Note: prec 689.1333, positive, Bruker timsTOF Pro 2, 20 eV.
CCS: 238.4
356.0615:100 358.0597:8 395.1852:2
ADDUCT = [2M+Na]+
FORMULA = C14H15N5OS2
